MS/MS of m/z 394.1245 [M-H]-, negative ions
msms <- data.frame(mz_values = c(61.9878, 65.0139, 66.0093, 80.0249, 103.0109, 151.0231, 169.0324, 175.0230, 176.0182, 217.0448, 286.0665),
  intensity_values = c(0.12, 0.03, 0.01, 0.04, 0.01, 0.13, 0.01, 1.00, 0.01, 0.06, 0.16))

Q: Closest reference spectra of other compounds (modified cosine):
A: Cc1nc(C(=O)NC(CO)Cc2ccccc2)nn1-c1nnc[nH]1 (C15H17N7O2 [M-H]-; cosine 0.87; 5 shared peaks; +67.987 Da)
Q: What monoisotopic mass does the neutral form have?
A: 395.1318
Q: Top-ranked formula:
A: C16H16F3N7O2
Q: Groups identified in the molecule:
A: amide; alcohol; benzene ring; trifluoromethyl
Q: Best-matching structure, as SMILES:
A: Cc1nc(C(=O)NC(CO)Cc2ccccc2)nn1-c1n[nH]c(C(F)(F)F)n1
Q: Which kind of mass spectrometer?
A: Orbitrap ID-X
Q: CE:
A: NCE 60
